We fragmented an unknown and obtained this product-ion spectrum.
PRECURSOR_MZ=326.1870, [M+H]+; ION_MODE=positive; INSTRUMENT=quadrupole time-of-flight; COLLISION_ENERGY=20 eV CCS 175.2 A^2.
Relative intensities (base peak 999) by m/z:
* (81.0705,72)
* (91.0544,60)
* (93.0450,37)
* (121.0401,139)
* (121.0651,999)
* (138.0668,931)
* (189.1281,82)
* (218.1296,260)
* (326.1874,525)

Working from [M+H]+: M = 326.1870 - 1.0073 = 325.1797 Da.
formula_candidates=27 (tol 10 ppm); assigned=C19H23N3O2; error=+2.1 ppm; rdbe=10
Fragment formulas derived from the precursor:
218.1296 C12H16N3O+, loss of C7H8O
189.1281 C13H17O+, loss of C6H7N3O
138.0668 C6H8N3O+, loss of C13H16O
121.0651 C8H9O+, loss of C11H15N3O
121.0401 C6H5N2O+, loss of C13H19NO
93.0450 C5H5N2+, loss of C14H19NO2
91.0544 C7H7+, loss of C12H17N3O2
81.0705 C6H9+, loss of C13H15N3O2
ID: COc1ccccc1C1(CNC(=O)c2cnc(C)cn2)CCCC1  FORMULA: C19H23N3O2
